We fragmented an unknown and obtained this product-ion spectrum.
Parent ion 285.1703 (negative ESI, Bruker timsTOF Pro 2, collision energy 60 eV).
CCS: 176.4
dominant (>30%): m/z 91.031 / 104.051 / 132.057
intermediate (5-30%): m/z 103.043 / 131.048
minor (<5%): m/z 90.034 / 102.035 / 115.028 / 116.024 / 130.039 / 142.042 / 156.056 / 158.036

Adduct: [M-H]-. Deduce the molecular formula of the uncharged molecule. C16H22N4O. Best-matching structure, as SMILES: NC(CC1CCCCC1)C(=O)Nc1ccc2c[nH]nc2c1.
